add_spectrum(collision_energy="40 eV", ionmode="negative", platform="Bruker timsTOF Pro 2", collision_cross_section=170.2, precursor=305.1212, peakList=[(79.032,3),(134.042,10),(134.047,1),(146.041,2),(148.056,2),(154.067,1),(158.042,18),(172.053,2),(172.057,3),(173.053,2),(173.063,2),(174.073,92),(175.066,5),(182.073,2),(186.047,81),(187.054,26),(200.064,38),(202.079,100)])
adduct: [M-H]-
neutral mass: 306.1292
fragments: 202.079 C11H9FN3-; 186.047 C10H5FN3-; 174.073 C11H9FN-
formula: C15H16F2N4O
groups: urea; benzene ring; pyrazole; aryl fluoride
smiles: Cc1cnn(Cc2cc(F)ccc2F)c1NC(=O)NC1CC1
